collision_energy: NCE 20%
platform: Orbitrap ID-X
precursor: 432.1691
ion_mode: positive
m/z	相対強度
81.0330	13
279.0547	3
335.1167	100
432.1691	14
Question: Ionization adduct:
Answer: [M+H]+
Question: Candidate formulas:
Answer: C18H27F2N5OS2 (-1.6 ppm), C20H25N5O4S (-2.1 ppm), C12H27ClFN9O3S (-2.8 ppm), C11H24F2N9O5P (+2.8 ppm), C20H23ClFN7O (-4.3 ppm); 82 CHNOPSFCl formulas within 5 ppm
Question: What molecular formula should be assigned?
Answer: C20H25N5O4S
Question: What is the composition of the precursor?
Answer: C20H26N5O4S+
Question: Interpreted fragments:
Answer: 335.1167 C15H19N4O3S+; 279.0547 C11H11N4O3S+; 81.0330 C5H5O+
Question: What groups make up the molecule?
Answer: amide, thioether, furan, pyrimidine
Question: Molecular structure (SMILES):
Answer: Cn1c(=O)c2c(SCC(=O)NCc3ccco3)nc(CC(C)(C)C)nc2n(C)c1=O
